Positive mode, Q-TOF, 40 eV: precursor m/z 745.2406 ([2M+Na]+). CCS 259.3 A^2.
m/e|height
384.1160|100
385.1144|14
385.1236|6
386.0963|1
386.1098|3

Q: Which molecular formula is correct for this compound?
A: C18H20FN3O2S
